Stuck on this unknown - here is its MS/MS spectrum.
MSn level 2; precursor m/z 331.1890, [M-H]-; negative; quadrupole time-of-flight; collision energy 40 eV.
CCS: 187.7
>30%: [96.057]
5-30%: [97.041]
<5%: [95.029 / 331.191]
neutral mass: 332.1961
precursor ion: C16H23N6O2-
fragments: 97.041 C4H5N2O-, 96.057 C4H6N3-
formula: C16H24N6O2
rdbe: 8
groups: amide; tertiary amine; piperidine
smiles: o1nc(C)cc1NC(=O)CN1CCCC(Cn2nc(C)nc2C)C1
